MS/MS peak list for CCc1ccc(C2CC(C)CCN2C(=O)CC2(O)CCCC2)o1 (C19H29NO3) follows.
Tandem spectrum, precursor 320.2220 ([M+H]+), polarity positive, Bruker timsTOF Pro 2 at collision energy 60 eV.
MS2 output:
(77.0388,27) C6H5+
(79.0545,44) C6H7+
(81.0704,53) C6H9+
(91.0547,33) C7H7+
(93.0701,27) C7H9+
(94.0412,11) C6H6O+
(98.0968,100) C6H12N+
(105.0698,22) C8H9+
(107.0858,10) C8H11+
(109.0652,83) C7H9O+
(119.0859,12) C9H11+
(122.0726,10) C8H10O+
(129.0708,15) C10H9+
(131.0857,13) C10H11+
(133.0653,14) C9H9O+
(135.0807,10) C9H11O+
Collision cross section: 178.3
